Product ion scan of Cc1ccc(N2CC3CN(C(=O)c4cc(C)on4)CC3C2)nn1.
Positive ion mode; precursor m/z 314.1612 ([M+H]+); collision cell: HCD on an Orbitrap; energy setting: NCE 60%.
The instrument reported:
#	peak_mz	rel. int.	assignment
1	205.145	58	C11H17N4+
2	162.102	51	C9H12N3+
3	160.087	70	C9H10N3+
4	136.087	29	C7H10N3+
5	122.071	100	C6H8N3+
6	110.071	26	C5H8N3+
7	95.060	75	C5H7N2+
8	82.065	21	C5H8N+
9	44.049	28	C2H6N+
